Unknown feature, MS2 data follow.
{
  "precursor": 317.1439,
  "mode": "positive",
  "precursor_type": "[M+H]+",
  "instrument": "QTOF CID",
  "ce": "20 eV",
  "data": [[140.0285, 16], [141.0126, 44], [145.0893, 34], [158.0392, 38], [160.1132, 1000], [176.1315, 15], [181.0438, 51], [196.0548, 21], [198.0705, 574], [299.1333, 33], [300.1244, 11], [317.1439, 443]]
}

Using [M+H]+, the arithmetic 317.1439 - 1.0073 gives 316.1366 Da for M.
Mass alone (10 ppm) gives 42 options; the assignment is C16H20N4OS, error +2.7 ppm, RDBE 9.
Assigned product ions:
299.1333 C16H19N4S+, loss of water (H2O)
198.0705 C8H12N3OS+, loss of C8H9N
181.0438 C8H9N2OS+, loss of C8H12N2
160.1132 C11H14N+, loss of C5H7N3OS
158.0392 C5H8N3OS+, loss of C11H13N
145.0893 C10H11N+, loss of C6H10N3OS
141.0126 C5H5N2OS+, loss of C11H16N2
Matched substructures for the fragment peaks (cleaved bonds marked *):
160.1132 *Cc1ccccc1N(C)CC(*)C
158.0392 *N(*)C(=O)c1csc(CN)n1
145.0893 *c1ccccc1N(C)CC(*)C
141.0126 *C(=O)c1csc(CN)n1
So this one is 1-[4-(1,3-dimethyl-2,3,4,5-tetrahydro-1H-1,4-benzodiazepine-4-carbonyl)-1,3-thiazol-2-yl]methanamine, C16H20N4OS, with SMILES CC1CN(C)c2ccccc2CN1C(=O)c1csc(CN)n1.
